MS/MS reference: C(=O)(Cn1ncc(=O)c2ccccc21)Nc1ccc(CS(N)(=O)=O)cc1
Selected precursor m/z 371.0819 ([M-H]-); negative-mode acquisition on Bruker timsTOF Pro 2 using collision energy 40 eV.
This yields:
145.0404 (31)
131.0614 (9)
129.0465 (29)
102.0348 (7)
79.9811 (100)
63.9631 (5)
61.9712 (15)
Collision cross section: 191.0
